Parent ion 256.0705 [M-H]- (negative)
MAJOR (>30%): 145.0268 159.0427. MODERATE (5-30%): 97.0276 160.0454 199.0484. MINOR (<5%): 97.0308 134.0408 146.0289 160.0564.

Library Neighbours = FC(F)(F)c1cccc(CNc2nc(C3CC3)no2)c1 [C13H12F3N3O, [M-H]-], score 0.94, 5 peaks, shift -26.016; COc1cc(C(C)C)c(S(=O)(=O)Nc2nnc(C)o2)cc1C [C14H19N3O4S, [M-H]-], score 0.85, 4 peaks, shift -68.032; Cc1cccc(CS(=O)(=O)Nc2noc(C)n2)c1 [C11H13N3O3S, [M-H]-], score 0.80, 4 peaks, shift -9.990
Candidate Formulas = C11H10F3N3O (+0.7 ppm), C8H17ClFN3OS (+5.0 ppm), C10H15ClF3NO (-6.4 ppm), C13H11N3O3 (-8.8 ppm); 22 CHNOPSFCl formulas within 10 ppm
Formula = C11H10F3N3O
Smiles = Cc1noc(NCc2cccc(C(F)(F)F)c2)n1
Instrument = Bruker timsTOF Pro 2
Collision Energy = 40 eV
Ccs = 154.6
